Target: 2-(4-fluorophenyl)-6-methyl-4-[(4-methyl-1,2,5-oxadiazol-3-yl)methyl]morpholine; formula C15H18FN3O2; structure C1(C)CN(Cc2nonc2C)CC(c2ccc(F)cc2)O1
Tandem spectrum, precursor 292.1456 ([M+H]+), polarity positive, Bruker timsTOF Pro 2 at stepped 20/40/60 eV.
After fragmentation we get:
292.1457	95	C15H19FN3O2+
235.1248	29
208.1137	19	C12H15FNO+
195.1062	93	C11H14FNO+
177.0915	13
154.0981	15
150.0721	100	C9H9FN+
148.0563	44	C9H7FN+
135.0500	22	C8H6FN+
133.0454	15	C9H6F+
123.0613	14	C8H8F+
109.0454	17	C7H6F+
Collision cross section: 170.7
